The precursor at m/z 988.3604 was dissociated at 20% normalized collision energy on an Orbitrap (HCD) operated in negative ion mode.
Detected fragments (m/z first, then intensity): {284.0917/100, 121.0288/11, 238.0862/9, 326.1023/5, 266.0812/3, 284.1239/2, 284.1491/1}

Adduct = [M+HCOO]-
Formula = C50H57NO17
Smiles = CC(=O)OC12COC1CC(OC1OCC(O)C(O)C1O)C1(C)C(=O)C(O)C3=C(C)C(OC(=O)C(O)C(NC(=O)c4ccccc4)c4ccccc4)CC(O)(C(OC(=O)c4ccccc4)C21)C3(C)C
Name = 10-Deacetyl-7-xylosyl Paclitaxel
Reported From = Taxus cuspidata, Taxus baccata, Taxus wallichiana
